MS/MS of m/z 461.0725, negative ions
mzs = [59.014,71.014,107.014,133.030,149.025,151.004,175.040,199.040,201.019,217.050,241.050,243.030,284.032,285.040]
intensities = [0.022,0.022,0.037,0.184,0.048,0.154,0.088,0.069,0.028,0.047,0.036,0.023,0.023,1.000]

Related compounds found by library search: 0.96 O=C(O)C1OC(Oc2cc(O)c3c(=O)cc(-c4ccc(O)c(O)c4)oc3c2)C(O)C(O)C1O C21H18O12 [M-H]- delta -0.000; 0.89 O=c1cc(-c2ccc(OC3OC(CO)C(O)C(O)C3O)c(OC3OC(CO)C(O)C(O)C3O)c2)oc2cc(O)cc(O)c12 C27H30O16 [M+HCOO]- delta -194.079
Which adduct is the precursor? [M-H]-
Molecular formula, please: C21H18O12
The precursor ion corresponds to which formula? C21H17O12-
Mass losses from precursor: C6H8O6 (an anhydro-hexuronic acid) to 285.040
IHD? 13
To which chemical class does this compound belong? Flavonoid glycosides
Biosynthetic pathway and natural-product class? Shikimates and Phenylpropanoids / Flavonoids
Inferred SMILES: O=C(O)C1OC(Oc2cc(-c3cc(=O)c4c(O)cc(O)cc4o3)ccc2O)C(O)C(O)C1O
What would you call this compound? Luteolin 3'-o-glucuronide
MS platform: Orbitrap ID-X
CE: NCE 60
